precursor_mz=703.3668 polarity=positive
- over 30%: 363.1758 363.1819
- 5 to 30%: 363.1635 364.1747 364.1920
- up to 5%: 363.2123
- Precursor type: [2M+Na]+
- Elemental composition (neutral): C19H24N4O2
- MS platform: Bruker timsTOF Pro 2
- Which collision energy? 40 eV
